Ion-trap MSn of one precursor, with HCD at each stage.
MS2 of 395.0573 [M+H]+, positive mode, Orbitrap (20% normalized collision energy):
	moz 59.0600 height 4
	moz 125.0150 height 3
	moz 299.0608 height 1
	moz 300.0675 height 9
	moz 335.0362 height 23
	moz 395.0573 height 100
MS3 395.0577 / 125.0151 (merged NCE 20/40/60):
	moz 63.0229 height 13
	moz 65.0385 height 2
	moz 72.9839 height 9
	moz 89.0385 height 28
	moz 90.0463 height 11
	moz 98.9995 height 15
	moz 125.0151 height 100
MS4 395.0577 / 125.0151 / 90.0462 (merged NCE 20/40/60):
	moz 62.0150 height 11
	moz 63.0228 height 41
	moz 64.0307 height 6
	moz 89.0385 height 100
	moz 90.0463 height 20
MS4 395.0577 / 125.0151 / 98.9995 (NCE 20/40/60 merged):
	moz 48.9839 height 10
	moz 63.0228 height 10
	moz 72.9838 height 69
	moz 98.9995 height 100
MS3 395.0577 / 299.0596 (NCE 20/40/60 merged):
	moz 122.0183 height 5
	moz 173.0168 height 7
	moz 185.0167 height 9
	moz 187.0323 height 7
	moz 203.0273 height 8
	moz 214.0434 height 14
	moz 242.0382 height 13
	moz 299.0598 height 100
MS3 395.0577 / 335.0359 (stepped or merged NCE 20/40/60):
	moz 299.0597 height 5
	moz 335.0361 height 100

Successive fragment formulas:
C16H16ClN4O4S+, minus C2H5ClO2 gives C14H11N4O2S+
C16H16ClN4O4S+, minus C2H4O2 gives C14H12ClN4O2S+
Formula: C16H15ClN4O4S
Smiles: COC(=O)Cn1c(Sc2cccc(Cl)c2)nc2c(=O)n(C)c(=O)n(C)c21
Name: methyl {8-[(3-chlorophenyl)sulfanyl]-1,3-dimethyl-2,6-dioxo-1,2,3,6-tetrahydro-9H-purin-9-yl}acetate
